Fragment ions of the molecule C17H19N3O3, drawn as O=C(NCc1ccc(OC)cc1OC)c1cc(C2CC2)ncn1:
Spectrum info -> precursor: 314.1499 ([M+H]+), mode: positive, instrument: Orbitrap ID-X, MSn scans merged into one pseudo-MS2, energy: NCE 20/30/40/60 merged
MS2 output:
```text
> 51.0229 : 6
> 52.0307 : 3
> 65.0385 : 26
> 77.0384 : 15 C6H5+
> 78.0463 : 45 C6H6+
> 91.0541 : 54 C7H7+
> 95.0490 : 10 C6H7O+
> 105.0445 : 3 C6H5N2+
> 106.0412 : 6 C7H6O+
> 121.0646 : 50 C8H9O+
> 139.0752 : 13 C8H11O2+
> 149.0709 : 2 C8H9N2O+
> 151.0752 : 100 C9H11O2+
> 166.0862 : 12 C9H12NO2+
> 314.1499 : 11 C17H20N3O3+
```
